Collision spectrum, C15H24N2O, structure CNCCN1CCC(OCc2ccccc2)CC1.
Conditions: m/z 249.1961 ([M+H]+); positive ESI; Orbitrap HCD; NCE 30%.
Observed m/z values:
dominant, 30-100%	218.1548 [C14H20NO+]
intermediate, 5-30%	91.0542 [C7H7+],58.0651 [C3H8N+],84.0807 [C5H10N+],249.1973 [C15H25N2O+],192.1388 [C12H18NO+]
minor, 0-5%	112.1121 [C7H14N+],110.0964 [C7H12N+],72.0807 [C4H10N+]
